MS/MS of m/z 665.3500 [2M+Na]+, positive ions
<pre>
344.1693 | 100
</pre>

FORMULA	C15H23N5O3
FRAGMENTS	344.1693 C15H23N5NaO3+
INSTRUMENT	Bruker timsTOF Pro 2
COLLISION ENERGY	20 eV
CCS	241.8
